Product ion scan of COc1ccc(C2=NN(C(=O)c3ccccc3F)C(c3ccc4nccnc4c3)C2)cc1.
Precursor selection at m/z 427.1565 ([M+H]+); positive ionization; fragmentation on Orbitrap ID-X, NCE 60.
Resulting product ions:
MAJOR (above 30% of base peak): m/z 123.0237,134.0598,155.0600,245.0950
MODERATE (5-30%): m/z 95.0488,122.0396,184.0504,244.0870,256.0868,272.0823,273.0908,288.1136
MINOR (below 5%): m/z 128.0491,135.0436,147.0549,182.0708,191.0724,228.0821,257.0947
